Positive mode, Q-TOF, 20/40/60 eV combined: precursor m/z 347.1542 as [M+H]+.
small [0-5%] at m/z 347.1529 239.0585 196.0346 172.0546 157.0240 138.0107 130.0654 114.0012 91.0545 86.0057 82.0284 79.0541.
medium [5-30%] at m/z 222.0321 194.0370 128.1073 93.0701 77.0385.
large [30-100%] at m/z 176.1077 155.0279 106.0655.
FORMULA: C17H22N4O2S
GROUPS: amide, benzene ring
SMILES: CCCC(=O)Nc1ccc(CNC(=O)c2c(C)nsc2NC)cc1
